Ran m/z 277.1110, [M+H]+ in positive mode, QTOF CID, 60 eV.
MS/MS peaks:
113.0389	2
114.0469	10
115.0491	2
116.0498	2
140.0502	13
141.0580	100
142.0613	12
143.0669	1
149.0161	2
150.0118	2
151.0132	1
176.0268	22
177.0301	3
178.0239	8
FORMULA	C15H17ClN2O
SMILES	C1CC(O)CCN1Cc1cc(Cl)cc2cccnc12
